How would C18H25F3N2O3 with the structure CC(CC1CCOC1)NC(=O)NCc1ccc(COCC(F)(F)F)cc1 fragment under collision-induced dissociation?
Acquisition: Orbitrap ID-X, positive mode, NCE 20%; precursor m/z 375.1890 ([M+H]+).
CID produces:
130.1224(100%)
203.0679(94%)
128.1068(34%)
220.0946(33%)
156.1017(18%)
275.1758(8%)
375.1900(6%)
120.0802(5%)
